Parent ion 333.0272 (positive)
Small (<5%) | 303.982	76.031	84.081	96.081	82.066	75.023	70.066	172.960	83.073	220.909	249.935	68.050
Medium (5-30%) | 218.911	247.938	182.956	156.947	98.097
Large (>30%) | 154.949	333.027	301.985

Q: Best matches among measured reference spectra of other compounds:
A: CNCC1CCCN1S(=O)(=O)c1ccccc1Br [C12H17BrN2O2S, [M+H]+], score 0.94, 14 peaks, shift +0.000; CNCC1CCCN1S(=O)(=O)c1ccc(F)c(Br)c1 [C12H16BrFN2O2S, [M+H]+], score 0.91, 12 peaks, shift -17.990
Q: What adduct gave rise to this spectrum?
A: [M+H]+
Q: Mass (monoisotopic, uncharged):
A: 332.0194
Q: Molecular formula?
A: C12H17BrN2O2S
Q: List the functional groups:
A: secondary amine; sulfonamide; benzene ring; pyrrolidine; aryl bromide
Q: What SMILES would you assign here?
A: CNCC1CCCN1S(=O)(=O)c1cccc(Br)c1
Q: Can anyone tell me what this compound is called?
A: {[1-(3-bromobenzenesulfonyl)pyrrolidin-2-yl]methyl}(methyl)amine
Q: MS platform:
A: Bruker timsTOF Pro 2
Q: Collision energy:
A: 20/40/60 eV combined
Q: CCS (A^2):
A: 168.1
